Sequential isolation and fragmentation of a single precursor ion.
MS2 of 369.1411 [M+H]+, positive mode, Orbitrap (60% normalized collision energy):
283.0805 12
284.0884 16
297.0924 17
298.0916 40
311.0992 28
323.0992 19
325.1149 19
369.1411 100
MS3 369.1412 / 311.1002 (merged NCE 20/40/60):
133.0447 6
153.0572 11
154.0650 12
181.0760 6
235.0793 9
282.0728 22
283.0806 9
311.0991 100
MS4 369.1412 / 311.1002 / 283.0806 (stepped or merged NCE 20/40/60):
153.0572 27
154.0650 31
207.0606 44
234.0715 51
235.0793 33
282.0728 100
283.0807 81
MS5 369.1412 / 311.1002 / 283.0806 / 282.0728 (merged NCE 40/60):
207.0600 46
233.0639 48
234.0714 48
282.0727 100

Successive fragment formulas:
C21H19F2N2O2+, minus C3H6O gives C18H13F2N2O+, minus CH2N gives C17H11F2NO+, minus H gives C17H10F2NO+
Formula	C21H18F2N2O2
Smiles	Oc1c(F)cc(-c2cnccc2-c2ccc(N3CCOCC3)cc2)cc1F
